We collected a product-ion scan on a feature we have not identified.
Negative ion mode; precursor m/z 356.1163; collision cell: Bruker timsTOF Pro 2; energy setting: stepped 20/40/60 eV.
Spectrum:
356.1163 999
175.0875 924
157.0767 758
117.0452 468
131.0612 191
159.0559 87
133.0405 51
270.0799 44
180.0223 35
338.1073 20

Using [M-H]-, the arithmetic 356.1163 + 1.0073 gives 357.1236 Da for M.
Of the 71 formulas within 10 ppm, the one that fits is C19H20ClN3O2 (-2.3 ppm, RDBE 11).
Explaining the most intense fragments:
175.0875 C10H11N2O-, loss of C9H8ClNO
159.0559 C9H7N2O-, loss of C10H12ClNO
157.0767 C10H9N2-, loss of C9H10ClNO2
131.0612 C8H7N2-, loss of C11H12ClNO2
117.0452 C7H5N2-, loss of C12H14ClNO2
Likely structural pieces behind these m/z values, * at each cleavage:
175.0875 *N1c2ccccc2NC(=O)C1(C)C
Record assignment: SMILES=Cc1c(Cl)cccc1NCC(=O)N1c2ccccc2NC(=O)C1(C)C; formula=C19H20ClN3O2
